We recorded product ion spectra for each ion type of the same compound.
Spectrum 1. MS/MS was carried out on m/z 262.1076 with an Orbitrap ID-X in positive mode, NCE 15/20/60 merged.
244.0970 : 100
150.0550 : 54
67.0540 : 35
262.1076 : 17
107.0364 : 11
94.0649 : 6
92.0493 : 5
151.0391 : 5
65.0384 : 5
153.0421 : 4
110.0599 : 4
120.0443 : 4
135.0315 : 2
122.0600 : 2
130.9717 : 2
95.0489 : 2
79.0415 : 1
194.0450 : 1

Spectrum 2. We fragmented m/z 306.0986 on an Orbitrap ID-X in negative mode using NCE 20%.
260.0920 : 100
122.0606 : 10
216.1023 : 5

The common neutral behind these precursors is 261.1003 from 262.1076 as [M+H]+; 261.1004 from 306.0986 as [M+HCOO]-.
Q: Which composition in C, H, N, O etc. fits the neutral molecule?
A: C14H15NO4
Q: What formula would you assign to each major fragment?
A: from the [M+H]+ precursor, 244.0970 C14H14NO3+; 150.0550 C8H8NO2+; 107.0364 C6H5NO+; 94.0649 C6H8N+; 67.0540 C5H7+
Q: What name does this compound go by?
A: 4-(cyclopent-3-ene-1-amido)-2-methoxybenzoic acid
Q: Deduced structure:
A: COc1cc(NC(=O)C2CC=CC2)ccc1C(=O)O
